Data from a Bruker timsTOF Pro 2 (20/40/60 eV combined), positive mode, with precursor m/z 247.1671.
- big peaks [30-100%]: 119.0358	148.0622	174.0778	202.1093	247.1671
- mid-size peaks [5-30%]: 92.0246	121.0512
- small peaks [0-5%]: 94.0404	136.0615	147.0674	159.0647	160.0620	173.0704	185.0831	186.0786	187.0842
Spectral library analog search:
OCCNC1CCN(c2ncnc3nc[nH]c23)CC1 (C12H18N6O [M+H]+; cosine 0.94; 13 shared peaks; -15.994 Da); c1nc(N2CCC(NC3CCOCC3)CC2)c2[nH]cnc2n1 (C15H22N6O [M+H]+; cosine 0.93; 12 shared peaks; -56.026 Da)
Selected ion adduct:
[M+H]+
Candidate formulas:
C14H21F3 (+1.2 ppm), C12H18N6 (+2.1 ppm), C11H23ClN4 (-5.3 ppm), C11H22N2O4 (+7.6 ppm); 6 CHNOPSFCl formulas within 10 ppm
From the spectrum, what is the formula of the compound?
C12H18N6
Annotate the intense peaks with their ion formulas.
202.1093 C10H12N5+; 174.0778 C8H8N5+; 160.0620 C7H6N5+; 148.0622 C6H6N5+; 136.0615 C5H6N5+; 121.0512 C5H5N4+; 119.0358 C5H3N4+
Which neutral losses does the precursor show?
C2H7N (dimethylamine or ethylamine) to 202.1093
Predicted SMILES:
c12ncnc-1c(N1CCC(NCC)CC1)[nH]cn2
